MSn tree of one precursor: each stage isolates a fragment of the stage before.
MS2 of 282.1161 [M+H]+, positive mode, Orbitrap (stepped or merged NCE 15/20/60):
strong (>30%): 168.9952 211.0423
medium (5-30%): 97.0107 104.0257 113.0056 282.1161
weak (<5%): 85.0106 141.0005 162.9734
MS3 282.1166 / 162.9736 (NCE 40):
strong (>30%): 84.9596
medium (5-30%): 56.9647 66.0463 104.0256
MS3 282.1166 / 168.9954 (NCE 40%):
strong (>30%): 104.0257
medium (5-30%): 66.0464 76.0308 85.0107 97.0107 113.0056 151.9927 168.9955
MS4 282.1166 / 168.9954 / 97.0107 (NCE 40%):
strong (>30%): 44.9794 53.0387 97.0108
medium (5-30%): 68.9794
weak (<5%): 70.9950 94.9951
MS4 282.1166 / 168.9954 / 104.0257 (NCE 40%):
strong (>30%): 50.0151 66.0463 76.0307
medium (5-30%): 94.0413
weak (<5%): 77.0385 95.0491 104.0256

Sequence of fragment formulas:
C14H20NO3S+, minus C7H15N gives C7H5O3S+, minus C2O3 gives C5H5S+
C14H20NO3S+, minus C7H15N gives C7H5O3S+, minus HO2S gives C7H4O+
{"formula": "C14H19NO3S", "smiles": "CC(C)S(=O)(=O)c1ccccc1C(=O)NC1CCC1"}
